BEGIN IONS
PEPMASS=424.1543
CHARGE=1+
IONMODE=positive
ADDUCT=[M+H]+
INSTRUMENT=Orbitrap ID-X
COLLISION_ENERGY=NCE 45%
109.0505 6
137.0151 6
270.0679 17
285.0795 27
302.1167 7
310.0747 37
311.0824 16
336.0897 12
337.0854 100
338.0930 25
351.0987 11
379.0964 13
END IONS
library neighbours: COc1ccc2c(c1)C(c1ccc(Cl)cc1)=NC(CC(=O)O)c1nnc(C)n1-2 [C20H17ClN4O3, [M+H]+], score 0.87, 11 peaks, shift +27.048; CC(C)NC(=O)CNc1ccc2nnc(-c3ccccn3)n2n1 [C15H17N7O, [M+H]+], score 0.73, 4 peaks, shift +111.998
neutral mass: 423.1462
formula: C22H22ClN5O2
precursor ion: C22H23ClN5O2+
fragments: 379.0964 C20H16ClN4O2+; 337.0854 C18H14ClN4O+; 336.0897 C19H15ClN3O+; 310.0747 C17H13ClN3O+; 302.1167 C15H17ClN5+; 285.0795 C16H14ClN2O+; 270.0679 C16H13ClNO+
neutral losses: C2H7N (dimethylamine or ethylamine) to 379.0964
rdbe: 14
class: 1,4-benzodiazepines
smiles: CCNC(=O)CC1N=C(c2ccc(Cl)cc2)c2cc(OC)ccc2-n2c(C)nnc21
